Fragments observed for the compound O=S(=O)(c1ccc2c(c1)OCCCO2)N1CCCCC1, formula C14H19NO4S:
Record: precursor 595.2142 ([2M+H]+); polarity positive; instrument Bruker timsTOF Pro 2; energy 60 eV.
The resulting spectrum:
peak(84.0813, 241) [C5H10N+]
peak(107.0133, 117) [C6H3O2+]
peak(149.0606, 693) [C9H9O2+]
peak(165.0552, 210)
peak(167.0709, 55)
peak(213.0218, 999) [C9H9O4S+]
peak(298.1111, 92) [C14H20NO4S+]
Ion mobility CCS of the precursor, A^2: 233.3
